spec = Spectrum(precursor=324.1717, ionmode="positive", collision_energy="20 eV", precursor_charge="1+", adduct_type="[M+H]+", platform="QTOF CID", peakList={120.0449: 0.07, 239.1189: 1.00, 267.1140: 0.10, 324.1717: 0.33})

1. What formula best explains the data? C19H21N3O2
2. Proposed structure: c1ccccc1CC(NC(=O)c1ccc(C)nc1)C(=O)NC1CC1
